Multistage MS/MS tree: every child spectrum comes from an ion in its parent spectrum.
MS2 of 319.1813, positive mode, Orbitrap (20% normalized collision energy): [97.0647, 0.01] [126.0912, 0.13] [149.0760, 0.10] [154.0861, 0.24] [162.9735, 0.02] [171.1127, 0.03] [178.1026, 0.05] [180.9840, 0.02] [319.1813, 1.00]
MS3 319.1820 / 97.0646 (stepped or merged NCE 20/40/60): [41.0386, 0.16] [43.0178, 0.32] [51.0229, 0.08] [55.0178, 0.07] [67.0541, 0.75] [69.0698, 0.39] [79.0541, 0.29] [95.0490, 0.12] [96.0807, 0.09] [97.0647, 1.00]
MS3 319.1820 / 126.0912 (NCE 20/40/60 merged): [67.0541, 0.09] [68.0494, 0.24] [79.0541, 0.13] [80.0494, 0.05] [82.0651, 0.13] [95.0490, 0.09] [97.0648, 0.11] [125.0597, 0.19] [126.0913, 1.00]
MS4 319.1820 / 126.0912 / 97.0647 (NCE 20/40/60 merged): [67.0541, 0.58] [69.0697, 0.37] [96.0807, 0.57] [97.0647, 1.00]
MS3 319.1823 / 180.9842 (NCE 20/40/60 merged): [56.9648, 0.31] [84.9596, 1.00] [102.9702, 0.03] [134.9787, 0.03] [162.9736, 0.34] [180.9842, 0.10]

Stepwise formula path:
C18H24FN2O2+, minus C12H15FN2O gives C6H9O+
C18H24FN2O2+, minus C11H12FNO gives C7H12NO+, minus CH3N gives C6H9O+
- Identify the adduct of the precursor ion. [M+H]+
- Provide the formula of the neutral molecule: C18H23FN2O2
- Any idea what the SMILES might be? c1cc(C2(CNC(=O)C34CNCC3CCOC4)CC2)ccc1F
